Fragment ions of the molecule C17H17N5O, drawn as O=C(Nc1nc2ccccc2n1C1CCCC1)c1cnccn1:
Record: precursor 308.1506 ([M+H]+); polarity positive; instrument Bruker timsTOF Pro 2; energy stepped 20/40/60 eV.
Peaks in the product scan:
240.0893(100) 308.1513(91) 160.0514(76) 81.0456(12) 79.0298(10) 222.0782(8) 132.0564(6) 107.0246(3)
